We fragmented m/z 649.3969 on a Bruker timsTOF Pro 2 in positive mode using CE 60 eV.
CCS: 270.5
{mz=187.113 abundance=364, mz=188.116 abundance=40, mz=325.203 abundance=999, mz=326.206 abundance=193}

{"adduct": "[2M+H]+", "neutral_mass": "324.1950", "formula": "C19H24N4O", "precursor_ion": "C38H49N8O2+", "fragments": "325.203 C19H25N4O+, 187.113 C13H15O+", "smiles": "Cc1nnc2n1CCN(C(=O)c1ccc(C3CCCCC3)cc1)C2"}
